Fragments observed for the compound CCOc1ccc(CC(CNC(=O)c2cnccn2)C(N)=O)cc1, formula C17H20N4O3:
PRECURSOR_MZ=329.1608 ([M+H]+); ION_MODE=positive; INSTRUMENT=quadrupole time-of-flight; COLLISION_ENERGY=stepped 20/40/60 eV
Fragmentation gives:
139.100:7 144.044:18[C9H6NO+] 144.113:16 156.150:12 184.082:17 187.126:7 189.091:100[C12H13O2+] 316.153:12
